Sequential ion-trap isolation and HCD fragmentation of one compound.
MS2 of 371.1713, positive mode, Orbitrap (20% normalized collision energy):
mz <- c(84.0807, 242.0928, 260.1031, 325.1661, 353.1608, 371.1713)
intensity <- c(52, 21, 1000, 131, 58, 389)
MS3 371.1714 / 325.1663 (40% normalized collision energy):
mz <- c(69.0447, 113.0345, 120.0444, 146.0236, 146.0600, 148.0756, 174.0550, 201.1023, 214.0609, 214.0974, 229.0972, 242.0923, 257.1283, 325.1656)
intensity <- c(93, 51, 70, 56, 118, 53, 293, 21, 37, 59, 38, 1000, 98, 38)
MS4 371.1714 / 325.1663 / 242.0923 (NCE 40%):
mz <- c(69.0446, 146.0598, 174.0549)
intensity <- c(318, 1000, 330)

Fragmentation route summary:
C19H23N4O4+, minus CH2O2 gives C18H21N4O2+, minus C5H9N gives C13H12N3O2+
Q: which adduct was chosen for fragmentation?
[M+H]+
Which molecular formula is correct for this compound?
C19H22N4O4
Assigned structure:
O=C(c1cccc(NC(=O)CCn2ccnc2)c1)N1CCCCC1C(=O)O
